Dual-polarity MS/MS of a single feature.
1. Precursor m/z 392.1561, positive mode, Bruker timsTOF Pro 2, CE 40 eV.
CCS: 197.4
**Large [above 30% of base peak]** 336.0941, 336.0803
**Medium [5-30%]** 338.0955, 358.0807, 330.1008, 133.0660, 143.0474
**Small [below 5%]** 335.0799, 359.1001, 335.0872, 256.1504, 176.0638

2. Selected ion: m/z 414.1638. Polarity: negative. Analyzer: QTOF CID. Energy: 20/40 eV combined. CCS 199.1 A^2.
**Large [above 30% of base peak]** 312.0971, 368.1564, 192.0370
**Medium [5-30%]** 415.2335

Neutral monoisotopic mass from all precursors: 369.1669 from 392.1561 as [M+Na]+, 369.1656 from 414.1638 as [M+HCOO]-.
formula	C18H22F3N3O2
fragments	from the [M+HCOO]- precursor, 368.1564 C18H21F3N3O2-, 312.0971 C14H13F3N3O2-
smiles	Cc1ccc(CNC(=O)c2cnn(CC(F)(F)F)c2)c(OC(C)(C)C)c1
